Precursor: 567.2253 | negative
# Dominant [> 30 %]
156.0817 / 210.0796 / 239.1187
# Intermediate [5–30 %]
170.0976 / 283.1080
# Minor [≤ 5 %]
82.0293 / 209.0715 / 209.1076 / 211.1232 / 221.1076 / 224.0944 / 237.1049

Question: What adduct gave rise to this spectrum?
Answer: [2M-H]-
Question: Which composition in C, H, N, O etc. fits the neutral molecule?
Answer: C16H16N2O3
Question: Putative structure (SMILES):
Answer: Cc1ccc2nc(C)c(C(=O)NC3(C(=O)O)CC3)cc2c1
Question: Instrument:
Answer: Bruker timsTOF Pro 2
Question: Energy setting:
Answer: 60 eV
Question: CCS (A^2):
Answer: 231.5
